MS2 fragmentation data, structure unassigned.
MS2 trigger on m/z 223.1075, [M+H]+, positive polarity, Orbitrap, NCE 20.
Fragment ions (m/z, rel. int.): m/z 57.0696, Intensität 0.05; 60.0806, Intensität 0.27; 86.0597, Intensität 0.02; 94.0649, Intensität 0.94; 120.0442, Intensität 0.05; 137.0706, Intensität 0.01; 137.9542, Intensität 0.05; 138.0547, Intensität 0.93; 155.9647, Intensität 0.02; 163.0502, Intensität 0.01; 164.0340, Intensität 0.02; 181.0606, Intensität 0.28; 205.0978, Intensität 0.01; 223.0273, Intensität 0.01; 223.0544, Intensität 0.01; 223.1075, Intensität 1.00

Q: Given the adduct [M+H]+, what is the neutral mass? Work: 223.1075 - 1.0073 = 222.1002 Da.
Against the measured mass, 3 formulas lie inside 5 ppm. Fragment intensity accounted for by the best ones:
C9H16F2N2S 0.0 ppm, 58%
C11H14N2O3 -1.0 ppm, 97%
C6H15ClN6O +2.9 ppm, 13%
m/z 138.0547 -> C7H8NO2+ (from C11H14N2O3); no match within C9H16F2N2S.
With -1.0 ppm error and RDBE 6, C11H14N2O3 fits the fragments better than the alternatives.
Fragments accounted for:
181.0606 C8H9N2O3+, loss of propene (C3H6)
138.0547 C7H8NO2+, loss of C4H7NO
120.0442 C7H6NO+, loss of C4H9NO2
94.0649 C6H8N+, loss of C5H7NO3
60.0806 C3H10N+, loss of C8H5NO3
The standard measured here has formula C11H14N2O3 and structure CC(C)NC(=O)Nc1ccc(C(=O)O)cc1.
